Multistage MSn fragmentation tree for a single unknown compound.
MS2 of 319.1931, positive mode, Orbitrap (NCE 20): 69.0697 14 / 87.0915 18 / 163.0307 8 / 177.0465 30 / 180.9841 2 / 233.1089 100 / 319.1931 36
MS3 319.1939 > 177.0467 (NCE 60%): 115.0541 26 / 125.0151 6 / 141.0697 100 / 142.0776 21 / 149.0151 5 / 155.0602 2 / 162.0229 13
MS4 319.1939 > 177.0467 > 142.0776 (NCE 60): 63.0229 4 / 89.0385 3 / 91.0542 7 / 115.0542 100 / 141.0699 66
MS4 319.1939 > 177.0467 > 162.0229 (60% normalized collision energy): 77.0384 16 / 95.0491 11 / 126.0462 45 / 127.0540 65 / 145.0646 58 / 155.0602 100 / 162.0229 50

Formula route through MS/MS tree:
C19H28ClN2+ -(C8H18N2)-> C11H10Cl+ -(Cl)-> C11H10+
C19H28ClN2+ -(C8H18N2)-> C11H10Cl+ -(CH3)-> C10H7Cl+
1. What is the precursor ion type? [M+H]+
2. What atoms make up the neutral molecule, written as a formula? C19H27ClN2
3. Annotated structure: CC1(C)CCC(CN2CCNCC2)=C(c2ccc(Cl)cc2)C1
